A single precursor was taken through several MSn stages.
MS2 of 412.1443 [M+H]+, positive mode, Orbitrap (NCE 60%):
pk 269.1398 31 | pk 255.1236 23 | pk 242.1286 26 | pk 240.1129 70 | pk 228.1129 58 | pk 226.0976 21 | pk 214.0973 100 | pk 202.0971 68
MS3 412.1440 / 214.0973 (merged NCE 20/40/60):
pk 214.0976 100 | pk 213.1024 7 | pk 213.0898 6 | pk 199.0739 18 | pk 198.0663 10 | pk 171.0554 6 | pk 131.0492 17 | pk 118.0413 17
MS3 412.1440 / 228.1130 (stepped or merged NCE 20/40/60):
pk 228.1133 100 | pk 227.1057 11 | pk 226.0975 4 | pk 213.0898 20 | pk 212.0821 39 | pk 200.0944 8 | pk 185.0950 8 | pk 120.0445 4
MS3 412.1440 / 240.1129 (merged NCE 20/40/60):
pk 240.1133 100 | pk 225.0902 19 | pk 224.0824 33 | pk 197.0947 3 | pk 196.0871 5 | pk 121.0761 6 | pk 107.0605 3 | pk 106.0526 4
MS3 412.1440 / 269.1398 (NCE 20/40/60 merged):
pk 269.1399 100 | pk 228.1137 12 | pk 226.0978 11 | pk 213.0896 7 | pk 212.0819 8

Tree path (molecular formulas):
C20H22N5O3S+, minus C8H10N2O2S gives C12H12N3O+
C20H22N5O3S+, minus C7H8N2O2S gives C13H14N3O+
C20H22N5O3S+, minus C6H8N2O2S gives C14H14N3O+
C20H22N5O3S+, minus C5H5NO2S gives C15H17N4O+
FORMULA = C20H21N5O3S
SMILES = COc1ccccc1-c1ccc(N2CCN(S(=O)(=O)c3cccnc3)CC2)nn1
